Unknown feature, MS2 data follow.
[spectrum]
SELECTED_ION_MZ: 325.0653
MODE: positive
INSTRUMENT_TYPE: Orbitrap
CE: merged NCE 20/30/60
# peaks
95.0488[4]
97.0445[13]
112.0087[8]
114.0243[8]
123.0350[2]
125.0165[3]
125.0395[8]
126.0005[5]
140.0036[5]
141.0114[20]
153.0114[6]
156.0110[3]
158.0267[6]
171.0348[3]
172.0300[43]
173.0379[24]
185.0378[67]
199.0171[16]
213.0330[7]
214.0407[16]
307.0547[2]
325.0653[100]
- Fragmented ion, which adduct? [M+H]+
- Formula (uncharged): C14H13FN2O4S
- Structural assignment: Cc1nc(NC(=O)COc2ccccc2F)sc1C(=O)OC
